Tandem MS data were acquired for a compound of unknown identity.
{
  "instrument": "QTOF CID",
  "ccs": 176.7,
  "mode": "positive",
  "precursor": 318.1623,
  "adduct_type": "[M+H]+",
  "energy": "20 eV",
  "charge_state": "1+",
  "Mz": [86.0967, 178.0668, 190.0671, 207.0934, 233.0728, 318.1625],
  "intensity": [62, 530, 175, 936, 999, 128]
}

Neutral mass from [M+H]+: 318.1623 - 1.0073 = 317.1550 Da.
A 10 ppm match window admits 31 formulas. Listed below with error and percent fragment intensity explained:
C10H20FN9S +1.2 ppm, 100%
C17H20FN3O2 +3.4 ppm, 100%
C12H21ClFN7 +6.1 ppm, 100%
C20H19N3O +7.0 ppm, 100%
While C17H20FN3O2 and C20H19N3O explain an equal share of the peaks, the assignment goes to C17H20FN3O2 (+3.4 ppm, RDBE 9).
Annotated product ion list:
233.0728 C12H10FN2O2+, loss of C5H11N
207.0934 C11H12FN2O+, loss of C6H9NO
190.0671 C11H9FNO+, loss of C6H12N2O
178.0668 C10H9FNO+, loss of C7H12N2O
86.0967 C5H12N+, loss of C12H9FN2O2
Cleavage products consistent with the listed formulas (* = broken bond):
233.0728 *C(=O)NCCc1coc(-c2ccc(F)cc2)n1
207.0934 *NCCc1coc(-c2ccc(F)cc2)n1
190.0671 *CCc1coc(-c2ccc(F)cc2)n1
178.0668 *Cc1coc(-c2ccc(F)cc2)n1
The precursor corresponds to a C17H20FN3O2 species with structure O=C(NCCc1coc(-c2ccc(F)cc2)n1)NC1CCCC1.
